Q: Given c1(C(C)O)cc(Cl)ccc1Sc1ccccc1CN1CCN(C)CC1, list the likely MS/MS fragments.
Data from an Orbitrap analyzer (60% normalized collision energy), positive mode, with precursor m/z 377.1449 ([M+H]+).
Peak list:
197.0410: 38 / 231.0040: 22 / 245.0180: 100
